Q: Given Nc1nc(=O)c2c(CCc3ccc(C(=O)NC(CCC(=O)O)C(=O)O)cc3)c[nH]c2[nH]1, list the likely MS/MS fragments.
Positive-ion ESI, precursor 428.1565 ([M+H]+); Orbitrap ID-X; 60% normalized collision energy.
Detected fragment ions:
(119.049 0.05) "C8H7O+" / (121.039 0.04) / (146.035 0.05) "C7H4N3O+" / (163.061 1.00) "C7H7N4O+"
